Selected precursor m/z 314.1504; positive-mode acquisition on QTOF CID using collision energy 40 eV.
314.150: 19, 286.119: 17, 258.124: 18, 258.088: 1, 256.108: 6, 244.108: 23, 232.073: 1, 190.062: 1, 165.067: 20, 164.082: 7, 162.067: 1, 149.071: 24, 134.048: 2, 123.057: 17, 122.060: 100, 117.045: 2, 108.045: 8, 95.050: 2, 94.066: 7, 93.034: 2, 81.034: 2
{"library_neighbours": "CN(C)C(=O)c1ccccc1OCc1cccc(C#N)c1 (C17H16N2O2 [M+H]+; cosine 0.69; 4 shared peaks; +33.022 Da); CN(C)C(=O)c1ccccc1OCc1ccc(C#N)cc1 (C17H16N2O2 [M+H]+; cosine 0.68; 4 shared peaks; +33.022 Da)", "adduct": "[M+H]+", "neutral_mass": "313.1426", "candidate_formulas": "C12H22F3N3OS (-1.4 ppm), C17H19N3O3 (+1.5 ppm), C17H22ClF2N (+7.2 ppm); 34 CHNOPSFCl formulas within 10 ppm", "formula": "C17H19N3O3", "fragments": "244.108 C13H14N3O2+, 149.071 C8H9N2O+, 122.060 C7H8NO+", "smiles": "c1(Cc2noc(C34CC3COC43CCC3)n2)ccc(OC)nc1"}
